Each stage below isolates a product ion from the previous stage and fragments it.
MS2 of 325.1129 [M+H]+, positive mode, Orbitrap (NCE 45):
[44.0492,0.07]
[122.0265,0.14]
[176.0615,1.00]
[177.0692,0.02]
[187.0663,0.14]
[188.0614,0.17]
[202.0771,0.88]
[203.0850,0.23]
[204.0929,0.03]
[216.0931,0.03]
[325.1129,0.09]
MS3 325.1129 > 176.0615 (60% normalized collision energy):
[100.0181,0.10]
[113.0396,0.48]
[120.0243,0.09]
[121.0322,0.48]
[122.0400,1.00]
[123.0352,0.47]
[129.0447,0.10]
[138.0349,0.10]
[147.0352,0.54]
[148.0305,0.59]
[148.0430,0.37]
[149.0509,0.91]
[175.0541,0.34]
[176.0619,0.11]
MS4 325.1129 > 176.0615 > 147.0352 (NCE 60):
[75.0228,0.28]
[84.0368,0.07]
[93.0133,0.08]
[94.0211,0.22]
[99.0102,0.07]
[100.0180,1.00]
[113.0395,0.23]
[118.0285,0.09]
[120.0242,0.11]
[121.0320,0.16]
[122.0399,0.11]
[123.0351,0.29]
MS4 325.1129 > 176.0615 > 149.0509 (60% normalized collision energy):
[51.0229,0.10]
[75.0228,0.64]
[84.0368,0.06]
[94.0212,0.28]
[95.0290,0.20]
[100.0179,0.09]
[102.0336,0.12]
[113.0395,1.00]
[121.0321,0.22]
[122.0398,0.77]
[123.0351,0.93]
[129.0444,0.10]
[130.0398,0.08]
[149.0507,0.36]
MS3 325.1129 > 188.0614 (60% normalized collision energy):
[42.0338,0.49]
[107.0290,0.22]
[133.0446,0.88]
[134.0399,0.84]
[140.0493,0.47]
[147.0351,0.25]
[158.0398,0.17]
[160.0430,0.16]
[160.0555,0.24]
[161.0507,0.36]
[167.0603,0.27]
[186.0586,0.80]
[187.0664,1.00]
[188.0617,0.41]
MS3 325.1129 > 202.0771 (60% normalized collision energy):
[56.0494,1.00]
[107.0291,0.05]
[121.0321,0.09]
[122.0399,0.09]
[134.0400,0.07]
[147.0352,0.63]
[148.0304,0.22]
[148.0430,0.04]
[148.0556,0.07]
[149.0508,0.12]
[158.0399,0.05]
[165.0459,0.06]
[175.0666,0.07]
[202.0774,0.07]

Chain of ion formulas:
C14H18FN4O2S+ -(C5H11NO2S)-> C9H7FN3+ -(CH3N)-> C8H4FN2+
C14H18FN4O2S+ -(C5H11NO2S)-> C9H7FN3+ -(CHN)-> C8H6FN2+
C14H18FN4O2S+ -(C4H11NO2S)-> C10H7FN3+
C14H18FN4O2S+ -(C3H9NO2S)-> C11H9FN3+
Question: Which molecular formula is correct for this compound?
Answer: C14H17FN4O2S
Question: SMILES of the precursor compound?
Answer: CN(CC1CN(c2ncnc3cc(F)ccc23)C1)S(C)(=O)=O
